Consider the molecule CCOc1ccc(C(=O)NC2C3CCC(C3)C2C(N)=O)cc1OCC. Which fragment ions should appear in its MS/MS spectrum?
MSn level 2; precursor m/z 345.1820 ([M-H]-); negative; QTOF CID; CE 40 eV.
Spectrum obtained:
Big peaks at m/z 208.0980 [C11H14NO3-].
Mid-size peaks at m/z 136.0506, 136.0544, 136.0783, 164.0467 [C9H8O3-], 203.0571 [C11H9NO3-], 232.1001, 327.1727.
